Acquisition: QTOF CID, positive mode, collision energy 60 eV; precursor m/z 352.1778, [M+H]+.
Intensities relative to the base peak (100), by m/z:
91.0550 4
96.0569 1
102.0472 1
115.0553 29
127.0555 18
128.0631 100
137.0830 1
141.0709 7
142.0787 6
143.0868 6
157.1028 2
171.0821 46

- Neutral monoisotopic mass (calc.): 351.1695
- Give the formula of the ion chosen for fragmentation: C19H22N5O2+
- Annotate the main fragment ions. 171.0821 C12H11O+, 143.0868 C11H11+, 142.0787 C11H10+, 141.0709 C11H9+, 128.0631 C10H8+, 127.0555 C10H7+, 115.0553 C9H7+
- Assign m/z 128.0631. C10H8+
- How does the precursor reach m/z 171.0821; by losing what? C7H11N5O
- Write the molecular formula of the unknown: C19H21N5O2
- Note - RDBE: 12
- Which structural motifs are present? amide, benzene ring
- Molecular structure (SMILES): Cc1nnc2n1CC(C(N)=O)N(C(=O)c1ccc(C3=CCCC3)cc1)C2
